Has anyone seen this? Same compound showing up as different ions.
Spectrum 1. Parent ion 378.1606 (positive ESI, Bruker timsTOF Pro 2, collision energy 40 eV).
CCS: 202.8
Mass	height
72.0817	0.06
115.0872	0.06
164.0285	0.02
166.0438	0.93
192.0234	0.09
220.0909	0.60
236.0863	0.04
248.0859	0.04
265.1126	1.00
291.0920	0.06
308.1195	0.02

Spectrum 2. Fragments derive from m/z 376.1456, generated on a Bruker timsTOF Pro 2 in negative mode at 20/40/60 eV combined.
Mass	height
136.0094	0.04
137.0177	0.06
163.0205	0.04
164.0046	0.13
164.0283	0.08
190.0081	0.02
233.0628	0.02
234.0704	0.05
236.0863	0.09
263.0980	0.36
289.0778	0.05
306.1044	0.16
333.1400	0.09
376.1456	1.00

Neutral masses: 377.1533 from 378.1606 as [M+H]+; 377.1529 from 376.1456 as [M-H]-.
Formula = C17H23N5O3S
Fragments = from the [M-H]- precursor, 333.1400 C16H21N4O2S-; 306.1044 C13H16N5O2S-; 263.0980 C12H15N4OS-; 236.0863 C11H14N3OS-; 164.0283 C7H6N3S-
Smiles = C(CC)C(=O)Nc1nc2ccc(NC(=O)C(CCC)NC(N)=O)cc2s1
Name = (2R)-N-(2-butanamido-1,3-benzothiazol-6-yl)-2-(carbamoylamino)pentanamide
